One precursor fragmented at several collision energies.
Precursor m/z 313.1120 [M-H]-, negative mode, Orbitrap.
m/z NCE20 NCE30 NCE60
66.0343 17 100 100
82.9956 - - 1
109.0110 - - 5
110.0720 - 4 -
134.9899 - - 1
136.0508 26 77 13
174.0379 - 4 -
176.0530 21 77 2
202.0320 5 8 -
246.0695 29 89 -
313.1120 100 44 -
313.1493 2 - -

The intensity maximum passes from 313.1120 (C16H17N4OS-) at low energy to 66.0343 (C4H4N-) at high energy.
Fragments: 246.0695 C12H12N3OS-, 176.0530 C10H10NS-, 136.0508 C6H6N3O-, 66.0343 C4H4N-
Formula: C16H18N4OS
Smiles: Cc1n[nH]c(C)c1NC(=O)CC(c1ccsc1)n1cccc1
Name: EiM08-39301
